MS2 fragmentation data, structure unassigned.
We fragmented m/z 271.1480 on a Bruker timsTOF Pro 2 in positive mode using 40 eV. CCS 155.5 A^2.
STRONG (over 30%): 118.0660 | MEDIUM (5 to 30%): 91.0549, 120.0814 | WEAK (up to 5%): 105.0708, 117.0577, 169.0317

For [M+H]+ the neutral molecule weighs 271.1480 - 1.0073 = 270.1407.
Formula: C13H22N2O2S, +1.9 ppm, RDBE 4 (one of 16 candidates at 10 ppm).
Fragments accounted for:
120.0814 C8H10N+, loss of C5H13NO2S
118.0660 C8H8N+, loss of C5H15NO2S
105.0708 C8H9+, loss of C5H14N2O2S
91.0549 C7H7+, loss of C6H16N2O2S; benzyl/tropylium
The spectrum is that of N-[(2-{[methyl(propan-2-yl)amino]methyl}phenyl)methyl]methanesulfonamide, C13H22N2O2S, SMILES CC(C)N(C)Cc1ccccc1CNS(C)(=O)=O.
